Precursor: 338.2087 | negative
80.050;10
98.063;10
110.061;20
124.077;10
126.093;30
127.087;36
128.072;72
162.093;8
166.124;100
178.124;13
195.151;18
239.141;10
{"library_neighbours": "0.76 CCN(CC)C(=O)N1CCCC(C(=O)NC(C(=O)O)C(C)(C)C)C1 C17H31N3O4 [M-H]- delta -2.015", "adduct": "[M-H]-", "formula": "C17H29N3O4", "precursor_ion": "C17H28N3O4-", "fragments": "166.124 C10H16NO-, 128.072 C6H10NO2-, 127.087 C6H11N2O-, 126.093 C7H12NO-, 110.061 C6H8NO-", "name": "1-{1-[(2-methylpropyl)carbamoyl]piperidine-3-carbonyl}piperidine-4-carboxylic acid", "smiles": "CC(C)CNC(=O)N1CCCC(C(=O)N2CCC(C(=O)O)CC2)C1", "instrument": "Bruker timsTOF Pro 2", "collision_energy": "60 eV", "ccs": "188.4"}
